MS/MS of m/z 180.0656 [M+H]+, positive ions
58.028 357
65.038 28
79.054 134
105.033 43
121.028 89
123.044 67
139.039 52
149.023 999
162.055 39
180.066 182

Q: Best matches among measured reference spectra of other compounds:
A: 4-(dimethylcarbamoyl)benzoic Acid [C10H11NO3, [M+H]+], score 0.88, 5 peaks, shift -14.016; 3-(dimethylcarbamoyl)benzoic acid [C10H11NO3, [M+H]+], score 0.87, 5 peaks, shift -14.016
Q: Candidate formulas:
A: C9H9NO3 (+0.4 ppm), C7H11F2NS (+1.7 ppm)
Q: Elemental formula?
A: C9H9NO3
Q: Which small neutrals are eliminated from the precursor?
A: CH5N (methylamine) to 149.023
Q: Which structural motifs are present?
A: carboxylic acid; amide; benzene ring
Q: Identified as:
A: 3-(methylcarbamoyl)benzoic Acid
Q: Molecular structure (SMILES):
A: CNC(=O)c1cccc(C(=O)O)c1
Q: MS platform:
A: Orbitrap ID-X
Q: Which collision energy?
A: 30% (normalized)
